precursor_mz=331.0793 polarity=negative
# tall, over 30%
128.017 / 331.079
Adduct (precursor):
[M-H]-
Composition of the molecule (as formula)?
C13H20N2O4S2
Which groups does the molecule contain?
amide, sulfonamide, thiazole
Tentative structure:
Cc1nc(S(=O)(=O)NC(=O)CCC2CCOCC2)sc1C
Which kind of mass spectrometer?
Orbitrap ID-X
CE:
NCE 20%
